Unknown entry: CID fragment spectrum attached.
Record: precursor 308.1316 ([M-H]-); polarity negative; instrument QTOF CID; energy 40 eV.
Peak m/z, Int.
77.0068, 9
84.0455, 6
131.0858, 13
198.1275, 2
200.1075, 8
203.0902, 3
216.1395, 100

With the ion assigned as [M-H]-, the free molecule has mass 308.1316 + 1.0073 = 309.1389.
Taking C16H23NO3S from the 29 candidates at 10 ppm (-3.2 ppm error, RDBE 6).
Fragments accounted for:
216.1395 C14H18NO-, loss of C2H4O2S
200.1075 C13H14NO-, loss of C3H8O2S
131.0858 C10H11-, loss of C6H11NO3S
84.0455 C4H6NO-, loss of C12H16O2S
77.0068 C2H5OS-, loss of C14H17NO2
Candidate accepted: CC(NC(=O)CS(=O)CCO)c1ccc2c(c1)CCCC2, C16H23NO3S.
